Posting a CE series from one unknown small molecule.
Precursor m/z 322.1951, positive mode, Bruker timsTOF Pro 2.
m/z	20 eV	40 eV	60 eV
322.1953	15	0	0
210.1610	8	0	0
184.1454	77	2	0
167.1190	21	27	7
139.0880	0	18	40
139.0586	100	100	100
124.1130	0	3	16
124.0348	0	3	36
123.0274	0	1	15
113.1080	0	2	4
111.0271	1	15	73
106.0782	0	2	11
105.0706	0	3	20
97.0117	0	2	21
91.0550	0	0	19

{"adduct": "[M+H]+", "formula": "C17H27N3OS", "smiles": "CC(NC(=O)N1CCC(N2CCCC2)C1)c1cc(C)sc1C", "name": "N-[1-(2,5-dimethylthiophen-3-yl)ethyl]-[1,3'-bipyrrolidine]-1'-carboxamide"}
